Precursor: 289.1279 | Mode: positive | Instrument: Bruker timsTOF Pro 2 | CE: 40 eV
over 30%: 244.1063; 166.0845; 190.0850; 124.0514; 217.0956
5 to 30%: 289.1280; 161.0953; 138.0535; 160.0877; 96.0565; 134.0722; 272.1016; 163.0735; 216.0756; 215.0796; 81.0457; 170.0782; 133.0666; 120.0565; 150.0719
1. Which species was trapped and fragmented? [M+H]+
2. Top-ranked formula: C12H15F3N4O
3. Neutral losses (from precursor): H3N (ammonia) to 272.1016; CH3NO (formamide (or NH3 + CO)) to 244.1063
4. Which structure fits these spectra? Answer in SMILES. NC(=O)c1cncc(N2CCCC(CC(F)(F)F)C2)n1
